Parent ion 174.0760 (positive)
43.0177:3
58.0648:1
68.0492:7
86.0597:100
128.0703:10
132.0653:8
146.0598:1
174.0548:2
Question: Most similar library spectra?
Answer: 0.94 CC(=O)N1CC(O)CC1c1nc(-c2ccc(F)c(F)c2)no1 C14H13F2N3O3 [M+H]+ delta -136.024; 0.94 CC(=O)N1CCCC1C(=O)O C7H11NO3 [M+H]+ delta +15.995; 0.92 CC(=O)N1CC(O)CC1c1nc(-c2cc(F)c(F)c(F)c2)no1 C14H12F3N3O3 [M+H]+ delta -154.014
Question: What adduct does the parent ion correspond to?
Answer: [M+H]+
Question: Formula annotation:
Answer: C7H11NO4
Question: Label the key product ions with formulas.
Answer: 132.0653 C5H10NO3+; 128.0703 C6H10NO2+; 86.0597 C4H8NO+; 68.0492 C4H6N+
Question: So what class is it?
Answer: Carboxylic acids and derivatives / Amino acids, peptides, and analogues
Question: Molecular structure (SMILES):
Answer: CC(=O)N1CC(O)CC1C(=O)O
Question: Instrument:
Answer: Orbitrap ID-X
Question: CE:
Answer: 30% (normalized)
